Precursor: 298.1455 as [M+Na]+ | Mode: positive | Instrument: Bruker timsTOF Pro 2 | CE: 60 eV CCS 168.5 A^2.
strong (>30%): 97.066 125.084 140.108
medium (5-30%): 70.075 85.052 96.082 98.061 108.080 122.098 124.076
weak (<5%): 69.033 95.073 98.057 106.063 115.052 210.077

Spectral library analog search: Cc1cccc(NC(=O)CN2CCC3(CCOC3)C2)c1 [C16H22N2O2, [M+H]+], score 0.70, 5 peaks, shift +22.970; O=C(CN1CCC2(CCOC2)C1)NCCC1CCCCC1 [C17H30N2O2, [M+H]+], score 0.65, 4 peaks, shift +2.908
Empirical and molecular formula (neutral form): C13H25NO3S
Q: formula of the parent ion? C13H25NNaO3S+
Note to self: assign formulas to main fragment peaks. 140.108 C8H14NO+, 125.084 C7H11NO+, 124.076 C7H10NO+, 122.098 C8H12N+, 108.080 C7H10N+, 98.061 C5H8NO+, 97.066 C6H9O+, 96.082 C6H10N+
Any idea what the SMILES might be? CC1(C)CC1C(=O)N(CCS(C)(=O)=O)C(C)(C)C
